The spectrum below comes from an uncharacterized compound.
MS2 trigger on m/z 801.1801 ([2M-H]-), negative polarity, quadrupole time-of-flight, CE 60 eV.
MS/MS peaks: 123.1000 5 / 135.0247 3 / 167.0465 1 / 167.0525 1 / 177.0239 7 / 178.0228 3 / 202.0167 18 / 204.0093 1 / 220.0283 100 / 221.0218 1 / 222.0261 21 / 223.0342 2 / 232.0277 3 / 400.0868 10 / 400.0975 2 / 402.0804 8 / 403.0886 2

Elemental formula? C20H17ClFN3O3. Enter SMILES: COC(=O)C(CNC(=O)c1c[nH]nc1-c1ccc(Cl)cc1)c1ccc(F)cc1.
